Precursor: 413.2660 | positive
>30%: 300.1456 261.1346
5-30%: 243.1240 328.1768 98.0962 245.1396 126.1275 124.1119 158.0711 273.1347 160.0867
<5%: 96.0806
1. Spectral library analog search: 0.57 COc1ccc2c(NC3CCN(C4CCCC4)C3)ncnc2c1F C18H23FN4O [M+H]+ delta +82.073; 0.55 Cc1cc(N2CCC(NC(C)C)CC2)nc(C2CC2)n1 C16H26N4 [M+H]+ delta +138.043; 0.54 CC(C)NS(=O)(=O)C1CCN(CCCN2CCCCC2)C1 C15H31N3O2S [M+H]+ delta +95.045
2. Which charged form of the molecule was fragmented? [M+H]+
3. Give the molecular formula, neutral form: C22H32N6O2
4. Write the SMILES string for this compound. Cc1cc(C)c2c(N3CCOCC3)nc(C(=O)NCCCN3CCCCC3)nc2n1
5. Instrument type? Orbitrap ID-X
6. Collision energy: NCE 60%
